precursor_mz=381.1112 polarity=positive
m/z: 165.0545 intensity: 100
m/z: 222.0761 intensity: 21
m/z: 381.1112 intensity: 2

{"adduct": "[M+H]+", "formula": "C17H20N2O6S", "fragments": "222.0761 C11H12NO4+; 165.0545 C9H9O3+", "rdbe": "9", "class": "Amino acids, peptides, and analogues", "np_class": "Amino acids and Peptides > β-lactams", "smiles": "COc1cccc(OC)c1C(=O)NC1C(=O)N2C1SC(C)(C)C2C(=O)O", "name": "methicillin", "instrument": "Orbitrap ID-X", "collision_energy": "20% (normalized)"}
